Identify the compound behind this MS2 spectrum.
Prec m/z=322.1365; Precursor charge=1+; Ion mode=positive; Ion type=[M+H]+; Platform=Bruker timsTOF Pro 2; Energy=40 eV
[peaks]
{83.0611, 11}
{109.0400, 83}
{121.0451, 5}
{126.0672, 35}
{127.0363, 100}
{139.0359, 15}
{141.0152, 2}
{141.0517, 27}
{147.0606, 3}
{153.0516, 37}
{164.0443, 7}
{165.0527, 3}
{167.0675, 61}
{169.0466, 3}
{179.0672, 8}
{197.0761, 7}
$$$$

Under [M+H]+, neutral M equals 322.1365 - 1.0073 = 321.1292 Da.
Formula: C16H17F2N3O2, +1.1 ppm, RDBE 9 (one of 42 candidates at 10 ppm).
Consistent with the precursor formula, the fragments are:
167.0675 C10H9F2+, loss of C6H9N3O2
153.0516 C9H7F2+, loss of C7H11N3O2
141.0517 C8H7F2+, loss of C8H11N3O2
139.0359 C8H5F2+, loss of C8H13N3O2
127.0363 C7H5F2+, loss of C9H13N3O2
109.0400 C5H5N2O+, loss of C11H13F2NO
83.0611 C4H7N2+, loss of C12H11F2NO2
Fragment-to-structure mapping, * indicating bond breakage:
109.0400 *C(=O)c1cnn(C)c1
83.0611 *c1cnn(C)c1
Annotated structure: N-[4-(2,4-difluorophenyl)oxan-4-yl]-1-methyl-1H-pyrazole-4-carboxamide (C16H17F2N3O2), Fc1cc(F)ccc1C1(NC(=O)c2cnn(C)c2)CCOCC1
